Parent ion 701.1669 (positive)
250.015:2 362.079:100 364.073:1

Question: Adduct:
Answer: [2M+Na]+
Question: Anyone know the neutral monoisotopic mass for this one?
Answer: 339.0889
Question: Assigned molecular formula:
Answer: C14H17N3O5S
Question: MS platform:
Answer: Bruker timsTOF Pro 2
Question: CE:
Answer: 60 eV
Question: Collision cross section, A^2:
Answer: 256.7
